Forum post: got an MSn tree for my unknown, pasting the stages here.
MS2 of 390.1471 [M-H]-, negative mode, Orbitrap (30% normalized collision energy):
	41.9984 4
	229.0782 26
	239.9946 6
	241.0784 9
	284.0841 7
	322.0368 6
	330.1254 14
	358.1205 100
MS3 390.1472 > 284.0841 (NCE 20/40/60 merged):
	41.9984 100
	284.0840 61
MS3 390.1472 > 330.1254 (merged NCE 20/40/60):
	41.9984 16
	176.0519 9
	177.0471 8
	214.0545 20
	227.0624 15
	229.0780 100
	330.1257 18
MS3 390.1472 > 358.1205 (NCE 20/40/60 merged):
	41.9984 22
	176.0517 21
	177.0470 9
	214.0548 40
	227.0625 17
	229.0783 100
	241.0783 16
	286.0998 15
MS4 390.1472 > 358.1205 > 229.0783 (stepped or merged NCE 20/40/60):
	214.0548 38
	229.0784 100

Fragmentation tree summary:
C19H21FN3O5- -(C4H10O3)-> C15H11FN3O2-
C19H21FN3O5- -(C2H4O2)-> C17H17FN3O3-
C19H21FN3O5- -(CH4O)-> C18H17FN3O4- -(C5H7NO3)-> C13H10FN2O-
{"formula": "C19H22FN3O5", "smiles": "CCOC(=O)N1CCC(Nc2c(C(=O)OC)c(=O)[nH]c3ccc(F)cc23)CC1", "name": "METHYL 4-{[1-(ETHOXYCARBONYL)PIPERIDIN-4-YL]AMINO}-6-FLUORO-2-OXO-1,2-DIHYDROQUINOLINE-3-CARBOXYLATE"}
